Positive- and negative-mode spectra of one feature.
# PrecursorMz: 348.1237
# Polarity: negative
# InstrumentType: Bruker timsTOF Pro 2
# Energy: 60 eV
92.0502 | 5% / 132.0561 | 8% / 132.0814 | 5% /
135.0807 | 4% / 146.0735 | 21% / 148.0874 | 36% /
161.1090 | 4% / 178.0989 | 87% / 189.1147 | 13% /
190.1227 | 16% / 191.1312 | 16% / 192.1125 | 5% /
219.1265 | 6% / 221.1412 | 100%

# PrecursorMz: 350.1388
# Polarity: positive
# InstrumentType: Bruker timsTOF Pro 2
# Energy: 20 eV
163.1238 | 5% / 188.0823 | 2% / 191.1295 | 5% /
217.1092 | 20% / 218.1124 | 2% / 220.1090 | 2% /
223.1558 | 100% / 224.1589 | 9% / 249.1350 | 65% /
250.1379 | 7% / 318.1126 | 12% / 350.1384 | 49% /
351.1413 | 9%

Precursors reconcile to 349.1310 from 348.1237 as [M-H]-, 349.1315 from 350.1388 as [M+H]+.
Chemical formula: C16H20ClN5O2
Major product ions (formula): from the [M-H]- precursor, 219.1265 C11H15N4O-, 191.1312 C10H15N4-, 161.1090 C10H13N2-, 92.0502 C6H6N-
Canonical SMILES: COCc1n[nH]c(C2CN(C(=O)c3cc(Cl)c[nH]3)CC2C2CC2)n1
